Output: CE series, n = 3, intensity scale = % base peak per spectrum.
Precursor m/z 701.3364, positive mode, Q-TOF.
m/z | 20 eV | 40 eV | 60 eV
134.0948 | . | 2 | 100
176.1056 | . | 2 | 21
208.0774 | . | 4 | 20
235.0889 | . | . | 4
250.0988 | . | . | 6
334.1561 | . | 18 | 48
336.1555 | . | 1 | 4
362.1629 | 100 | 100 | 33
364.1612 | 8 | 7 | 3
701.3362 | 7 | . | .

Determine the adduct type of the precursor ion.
[2M+Na]+
Main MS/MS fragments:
208.0774 C9H15NNaOS+, 176.1056 C9H15NNaO+, 134.0948 C7H13NNa+
What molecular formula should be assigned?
C15H25N5O2S
Output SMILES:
C(Sc1nnnn1C1CCOCC1)C(=O)N1C(C)CCCC1C
Name:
1-(2,6-dimethylpiperidin-1-yl)-2-{[1-(oxan-4-yl)-1H-1,2,3,4-tetrazol-5-yl]sulfanyl}ethan-1-one
